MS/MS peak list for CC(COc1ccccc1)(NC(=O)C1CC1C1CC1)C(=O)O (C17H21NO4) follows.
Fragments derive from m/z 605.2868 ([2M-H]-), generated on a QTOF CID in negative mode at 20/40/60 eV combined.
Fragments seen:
93.0356 100
164.1042 6
164.1088 12
302.1387 46
